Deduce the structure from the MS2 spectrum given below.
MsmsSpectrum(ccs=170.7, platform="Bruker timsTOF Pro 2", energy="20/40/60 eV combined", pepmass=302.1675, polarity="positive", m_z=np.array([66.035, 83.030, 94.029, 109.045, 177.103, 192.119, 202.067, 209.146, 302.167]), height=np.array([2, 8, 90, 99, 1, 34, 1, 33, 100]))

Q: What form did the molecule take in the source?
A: [M+H]+
Q: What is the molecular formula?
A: C17H20FN3O
Q: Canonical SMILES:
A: O=C(NC1CCN(Cc2ccc(F)cc2)CC1)c1cc[nH]c1
